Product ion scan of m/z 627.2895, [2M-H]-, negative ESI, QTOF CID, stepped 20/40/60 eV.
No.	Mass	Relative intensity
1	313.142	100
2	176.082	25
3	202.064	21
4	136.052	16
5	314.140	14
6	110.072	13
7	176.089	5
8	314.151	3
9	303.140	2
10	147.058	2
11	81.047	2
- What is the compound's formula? C15H18N6O2
- Which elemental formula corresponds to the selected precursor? C30H35N12O4-
- Fragmentation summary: 313.142 C15H17N6O2-; 202.064 C10H8N3O2-; 176.082 C9H10N3O-; 136.052 C6H6N3O-; 110.072 C5H8N3-
- Predicted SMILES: Cc1nc2cc(=O)[nH]n2c(C)c1CC(=O)NCCc1ncc[nH]1
- Identify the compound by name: 2-{5,7-dimethyl-2-oxo-1H,2H-pyrazolo[1,5-a]pyrimidin-6-yl}-N-[2-(1H-imidazol-2-yl)ethyl]acetamide
